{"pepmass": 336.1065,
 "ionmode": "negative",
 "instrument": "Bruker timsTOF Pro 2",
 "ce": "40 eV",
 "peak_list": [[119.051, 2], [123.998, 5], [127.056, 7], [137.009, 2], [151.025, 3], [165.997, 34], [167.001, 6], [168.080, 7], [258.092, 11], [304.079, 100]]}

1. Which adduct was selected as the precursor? [M-H]-
2. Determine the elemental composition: C20H19NO2S
3. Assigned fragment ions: 304.079 C19H14NOS-; 258.092 C18H12NO-; 168.080 C12H10N-; 165.997 C7H4NO2S-; 127.056 C10H7-; 123.998 C6H4OS-
4. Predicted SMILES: CC(NC(=O)c1ccccc1S(C)=O)c1ccc2ccccc2c1
5. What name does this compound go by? 2-methanesulfinyl-N-[1-(naphthalen-2-yl)ethyl]benzamide
